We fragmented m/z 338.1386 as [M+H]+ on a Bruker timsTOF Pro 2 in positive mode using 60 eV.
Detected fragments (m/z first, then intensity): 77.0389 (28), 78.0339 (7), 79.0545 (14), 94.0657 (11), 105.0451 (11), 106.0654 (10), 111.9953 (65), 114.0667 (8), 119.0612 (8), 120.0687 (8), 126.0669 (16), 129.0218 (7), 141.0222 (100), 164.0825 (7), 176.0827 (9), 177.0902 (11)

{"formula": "C15H20ClN5O2", "smiles": "Cn1nc(C2CC(O)C(CNc3ncccc3Cl)C2)n(C)c1=O"}
